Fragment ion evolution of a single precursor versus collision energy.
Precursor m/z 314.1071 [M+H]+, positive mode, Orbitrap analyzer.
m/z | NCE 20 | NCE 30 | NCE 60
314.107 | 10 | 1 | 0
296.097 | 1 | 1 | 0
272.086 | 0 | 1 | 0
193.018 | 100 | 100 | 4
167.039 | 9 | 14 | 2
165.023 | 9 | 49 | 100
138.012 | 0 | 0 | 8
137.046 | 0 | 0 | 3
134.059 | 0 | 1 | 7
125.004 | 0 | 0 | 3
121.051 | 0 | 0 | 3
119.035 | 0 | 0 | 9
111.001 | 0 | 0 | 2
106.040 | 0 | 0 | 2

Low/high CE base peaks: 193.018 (C7H5N4OS+) / 165.023 (C6H5N4S+).
FORMULA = C15H15N5OS
SMILES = Cc1cccc(C)c1NC(=O)CSc1ncnc2nc[nH]c12
